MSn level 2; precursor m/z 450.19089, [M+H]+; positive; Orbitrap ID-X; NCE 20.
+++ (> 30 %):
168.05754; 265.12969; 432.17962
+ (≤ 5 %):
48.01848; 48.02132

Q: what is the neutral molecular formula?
C21H28ClN5O4
Output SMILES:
CC1CN(C(=O)Cn2cc(NC(=O)NCC(C)(O)c3cccc(Cl)c3)cn2)CC(C)O1
